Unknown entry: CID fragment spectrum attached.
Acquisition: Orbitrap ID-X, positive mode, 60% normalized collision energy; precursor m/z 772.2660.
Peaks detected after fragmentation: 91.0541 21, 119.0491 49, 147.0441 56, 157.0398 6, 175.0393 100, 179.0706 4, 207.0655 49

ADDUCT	[M+NH4]+
NEUTRAL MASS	754.2320
PRECURSOR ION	C34H46NO19+
FRAGMENTS	207.0655 C11H11O4+; 175.0393 C10H7O3+; 147.0441 C9H7O2+; 119.0491 C8H7O+; 91.0541 C7H7+
DIAGNOSTIC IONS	147.0441 = coumaroyl acylium; 91.0541 = benzyl/tropylium
FORMULA	C34H42O19
RDBE	14
CLASS	Phenylpropanoids and polyketides > Cinnamic acids and derivatives > Hydroxycinnamic acids and derivatives
NP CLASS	Shikimates and Phenylpropanoids; Phenylpropanoids (C6-C3)
GROUPS	ester; phenol; alcohol; methoxy; glycoside; benzene ring
SMILES	COc1cc(C=CC(=O)OCC2OC(OC3(CO)OC(CO)C(O)C3OC(=O)C=Cc3cc(OC)c(O)c(OC)c3)C(O)C(O)C2O)cc(OC)c1O
NAME	3',6-Disinapoylsucrose
